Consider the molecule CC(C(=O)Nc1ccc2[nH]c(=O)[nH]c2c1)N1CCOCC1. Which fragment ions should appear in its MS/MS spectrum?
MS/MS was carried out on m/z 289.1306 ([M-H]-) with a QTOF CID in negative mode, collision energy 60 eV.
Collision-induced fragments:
{174.0301: 10.0, 160.0515: 3.0, 148.0517: 7.6, 147.0440: 100.0}
Collision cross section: 173.0
